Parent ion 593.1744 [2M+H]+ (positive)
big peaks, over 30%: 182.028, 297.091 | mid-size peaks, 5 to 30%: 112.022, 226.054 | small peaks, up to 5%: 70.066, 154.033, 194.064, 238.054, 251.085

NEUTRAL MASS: 296.0831
FORMULA: C13H16N2O4S
FRAGMENTS: 238.054 C11H12NO3S+, 226.054 C10H12NO3S+, 182.028 C8H8NO2S+, 112.022 C5H6NS+
SMILES: N(Cc1ccc(C(=O)N2CCCC2C(=O)O)s1)C(C)=O
NAME: (2R)-1-[5-(acetamidomethyl)thiophene-2-carbonyl]pyrrolidine-2-carboxylic acid
INSTRUMENT: Bruker timsTOF Pro 2
COLLISION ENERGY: 20/40/60 eV combined
CCS: 228.0
